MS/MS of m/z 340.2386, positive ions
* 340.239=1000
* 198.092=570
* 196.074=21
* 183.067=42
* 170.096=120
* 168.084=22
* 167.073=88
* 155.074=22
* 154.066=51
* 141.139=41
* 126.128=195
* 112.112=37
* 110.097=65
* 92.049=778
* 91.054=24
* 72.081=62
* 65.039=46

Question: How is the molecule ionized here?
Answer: [M+H]+
Question: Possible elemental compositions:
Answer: C21H29N3O (+0.8 ppm), C19H34NO2P (-4.1 ppm), C14H26FN9 (+5.3 ppm), C13H30FN5O4 (+9.3 ppm); 18 CHNOPSFCl formulas within 10 ppm
Question: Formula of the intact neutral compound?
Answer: C21H29N3O
Question: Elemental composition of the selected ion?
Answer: C21H30N3O+
Question: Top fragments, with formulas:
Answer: 198.092 C13H12NO+; 170.096 C12H12N+; 167.073 C12H9N+; 154.066 C11H8N+; 126.128 C8H16N+; 110.097 C7H12N+; 92.049 C6H6N+; 72.081 C4H10N+
Question: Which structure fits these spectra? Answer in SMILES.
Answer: CCN1CCCC(CNCc2ccccc2OCc2cccnc2)C1
Question: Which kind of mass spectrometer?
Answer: Bruker timsTOF Pro 2
Question: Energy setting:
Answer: stepped 20/40/60 eV
Question: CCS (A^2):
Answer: 177.5
